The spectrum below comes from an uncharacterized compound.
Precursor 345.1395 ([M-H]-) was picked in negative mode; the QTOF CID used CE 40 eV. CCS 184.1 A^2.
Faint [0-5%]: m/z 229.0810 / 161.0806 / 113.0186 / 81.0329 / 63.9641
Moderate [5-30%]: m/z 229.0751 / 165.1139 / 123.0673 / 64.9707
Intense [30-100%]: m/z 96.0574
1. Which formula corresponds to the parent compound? C17H22N4O2S
2. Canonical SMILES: CCc1nc2n(n1)CCCC2NS(=O)(=O)C1Cc2ccccc2C1
